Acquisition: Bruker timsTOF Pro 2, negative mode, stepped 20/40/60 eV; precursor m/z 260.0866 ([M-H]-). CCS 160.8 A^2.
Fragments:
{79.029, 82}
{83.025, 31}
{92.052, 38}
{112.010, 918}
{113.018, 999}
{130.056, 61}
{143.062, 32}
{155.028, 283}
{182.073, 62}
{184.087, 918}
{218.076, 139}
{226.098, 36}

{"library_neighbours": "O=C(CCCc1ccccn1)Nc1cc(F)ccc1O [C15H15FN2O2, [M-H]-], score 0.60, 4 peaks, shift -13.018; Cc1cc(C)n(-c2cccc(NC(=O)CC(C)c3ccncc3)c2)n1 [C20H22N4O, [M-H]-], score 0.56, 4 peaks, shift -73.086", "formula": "C13H15N3OS", "fragments": "218.076 C11H12N3S-, 143.062 C9H7N2-, 113.018 C4H5N2S-, 112.010 C4H4N2S-, 92.052 C6H6N-", "smiles": "CC(=O)Nc1ccccc1CNc1ncc(C)s1"}
